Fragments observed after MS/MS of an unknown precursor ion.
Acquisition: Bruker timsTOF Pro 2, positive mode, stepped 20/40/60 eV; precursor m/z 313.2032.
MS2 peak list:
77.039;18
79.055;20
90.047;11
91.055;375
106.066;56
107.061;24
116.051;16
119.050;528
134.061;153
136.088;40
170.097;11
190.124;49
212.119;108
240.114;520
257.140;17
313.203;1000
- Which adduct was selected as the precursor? [M+H]+
- Formula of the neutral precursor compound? C18H24N4O
- Inferred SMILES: CCC(C)NC(=O)c1cccc(CNc2ncc(C)c(C)n2)c1
- Which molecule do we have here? N-(butan-2-yl)-3-{[(4,5-dimethylpyrimidin-2-yl)amino]methyl}benzamide
